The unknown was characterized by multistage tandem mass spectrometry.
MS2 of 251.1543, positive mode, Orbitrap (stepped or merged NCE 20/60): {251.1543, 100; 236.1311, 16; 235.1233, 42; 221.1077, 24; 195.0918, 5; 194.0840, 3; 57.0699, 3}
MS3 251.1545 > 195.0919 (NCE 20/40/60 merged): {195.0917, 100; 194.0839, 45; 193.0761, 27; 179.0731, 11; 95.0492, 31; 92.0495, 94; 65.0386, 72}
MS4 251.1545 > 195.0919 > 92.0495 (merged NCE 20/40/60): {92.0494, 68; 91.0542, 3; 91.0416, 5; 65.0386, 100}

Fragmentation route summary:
C17H19N2+ -(C4H8)-> C13H11N2+
- How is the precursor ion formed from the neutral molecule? [M+H]+
- Determine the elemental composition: C17H18N2
- Please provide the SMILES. CC(C)(C)c1ccc(-c2nc3ccccc3[nH]2)cc1
